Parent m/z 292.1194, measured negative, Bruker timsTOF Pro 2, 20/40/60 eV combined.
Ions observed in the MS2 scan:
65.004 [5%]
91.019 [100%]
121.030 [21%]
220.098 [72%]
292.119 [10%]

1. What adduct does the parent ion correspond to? [M-H]-
2. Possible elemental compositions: C15H19NO5 (+1.2 ppm), C16H20FNOS (+5.8 ppm), C13H16FN5O2 (-7.3 ppm); 22 CHNOPSFCl formulas within 10 ppm
3. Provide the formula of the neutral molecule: C15H19NO5
4. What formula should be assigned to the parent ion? C15H18NO5-
5. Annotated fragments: 220.098 C12H14NO3-; 121.030 C7H5O2-; 91.019 C6H3O-
6. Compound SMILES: CC(C)CN(CCC(=O)O)C(=O)c1cccc2c1OCO2
7. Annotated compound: 3-[1-(1,3-dioxaindan-4-yl)-N-(2-methylpropyl)formamido]propanoic acid
